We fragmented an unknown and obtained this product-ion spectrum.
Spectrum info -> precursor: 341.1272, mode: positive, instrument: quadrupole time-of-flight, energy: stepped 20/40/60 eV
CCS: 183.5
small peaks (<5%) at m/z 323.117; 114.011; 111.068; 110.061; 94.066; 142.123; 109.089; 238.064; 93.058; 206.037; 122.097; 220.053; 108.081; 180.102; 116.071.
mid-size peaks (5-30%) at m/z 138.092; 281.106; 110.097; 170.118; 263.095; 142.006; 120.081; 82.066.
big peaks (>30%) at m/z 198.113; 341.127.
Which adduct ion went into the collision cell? [M+H]+. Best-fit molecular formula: C16H21ClN2O4. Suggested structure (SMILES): COC(=O)C(C)N1CCC(C(=O)Nc2cc(Cl)ccc2O)CC1.
